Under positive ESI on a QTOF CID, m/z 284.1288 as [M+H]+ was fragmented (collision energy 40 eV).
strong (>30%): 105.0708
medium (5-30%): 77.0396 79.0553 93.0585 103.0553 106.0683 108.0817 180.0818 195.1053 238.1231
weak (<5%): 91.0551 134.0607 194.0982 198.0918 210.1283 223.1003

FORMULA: C17H17NO3
FRAGMENTS: 238.1231 C16H16NO+, 195.1053 C14H13N+, 108.0817 C7H10N+, 105.0708 C8H9+, 103.0553 C8H7+, 93.0585 C6H7N+, 79.0553 C6H7+, 77.0396 C6H5+
SMILES: Cc1cccc(CC(=O)Nc2ccc(C)c(C(=O)O)c2)c1
